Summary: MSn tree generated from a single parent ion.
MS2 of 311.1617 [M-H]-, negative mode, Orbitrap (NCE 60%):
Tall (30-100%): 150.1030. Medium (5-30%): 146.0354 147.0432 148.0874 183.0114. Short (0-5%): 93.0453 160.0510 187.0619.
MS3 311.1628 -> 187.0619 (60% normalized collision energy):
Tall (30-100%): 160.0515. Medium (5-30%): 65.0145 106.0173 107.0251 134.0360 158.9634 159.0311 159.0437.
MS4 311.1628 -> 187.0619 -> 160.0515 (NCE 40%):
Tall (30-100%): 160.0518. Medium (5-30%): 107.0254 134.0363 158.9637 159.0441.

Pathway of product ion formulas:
C16H19N6O- -(C7H12N2)-> C9H7N4O- -(CHN)-> C8H6N3O-
Q: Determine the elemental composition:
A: C16H20N6O
Q: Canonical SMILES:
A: COc1ccc2[nH]c(CN3CCC(c4ncc[nH]4)CC3)nc2n1
